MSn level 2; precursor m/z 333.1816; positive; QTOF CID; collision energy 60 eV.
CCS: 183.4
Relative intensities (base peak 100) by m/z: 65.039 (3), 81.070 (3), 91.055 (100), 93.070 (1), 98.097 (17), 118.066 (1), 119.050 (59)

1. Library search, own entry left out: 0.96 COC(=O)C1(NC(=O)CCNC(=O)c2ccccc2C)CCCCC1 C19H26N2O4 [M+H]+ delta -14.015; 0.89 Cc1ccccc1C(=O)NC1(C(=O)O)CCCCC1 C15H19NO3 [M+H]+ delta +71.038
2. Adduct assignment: [M+H]+
3. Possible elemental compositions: C11H21F5N6 (-1.4 ppm), C19H20N6 (-1.9 ppm), C18H24N2O4 (+2.2 ppm), C11H21FN8O3 (+6.8 ppm), C23H24O2 (-10.0 ppm); 35 CHNOPSFCl formulas within 10 ppm
4. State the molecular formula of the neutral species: C18H24N2O4
5. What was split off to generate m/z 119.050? C10H18N2O3
6. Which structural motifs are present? carboxylic acid; amide; benzene ring
7. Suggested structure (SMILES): Cc1ccccc1C(=O)NCCC(=O)NC1(C(=O)O)CCCCC1
